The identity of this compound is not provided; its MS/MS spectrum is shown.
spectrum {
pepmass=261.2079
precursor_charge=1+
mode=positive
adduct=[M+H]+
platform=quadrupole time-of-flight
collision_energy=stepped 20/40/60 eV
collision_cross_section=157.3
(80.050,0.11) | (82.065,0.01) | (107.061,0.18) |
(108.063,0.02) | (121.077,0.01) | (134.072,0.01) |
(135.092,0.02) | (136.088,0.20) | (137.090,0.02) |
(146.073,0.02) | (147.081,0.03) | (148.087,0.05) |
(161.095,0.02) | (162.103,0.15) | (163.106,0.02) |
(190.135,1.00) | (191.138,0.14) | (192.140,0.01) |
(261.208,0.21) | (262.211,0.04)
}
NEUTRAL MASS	260.2001
PRECURSOR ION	C15H25N4+
FRAGMENTS	190.135 C11H16N3+, 162.103 C9H12N3+, 136.088 C7H10N3+, 107.061 C6H7N2+, 80.050 C5H6N+
NEUTRAL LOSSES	C4H9N (pyrrolidine) to 190.135
FORMULA	C15H24N4
RDBE	6
GROUPS	tertiary amine; aniline nitrogen; piperidine; pyrrolidine
SMILES	Cc1cnc(C)c(N2CCCC(N3CCCC3)C2)n1
